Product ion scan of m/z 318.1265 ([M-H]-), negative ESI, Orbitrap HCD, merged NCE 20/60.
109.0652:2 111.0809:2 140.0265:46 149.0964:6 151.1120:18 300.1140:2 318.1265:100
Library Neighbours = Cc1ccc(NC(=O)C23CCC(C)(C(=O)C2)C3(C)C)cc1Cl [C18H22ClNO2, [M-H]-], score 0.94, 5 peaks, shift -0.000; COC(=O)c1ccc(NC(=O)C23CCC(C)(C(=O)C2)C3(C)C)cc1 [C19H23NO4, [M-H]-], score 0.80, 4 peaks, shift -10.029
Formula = C18H22ClNO2
Precursor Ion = C18H21ClNO2-
Smiles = Cc1c(Cl)cccc1NC(=O)C12CCC(C)(C(=O)C1)C2(C)C
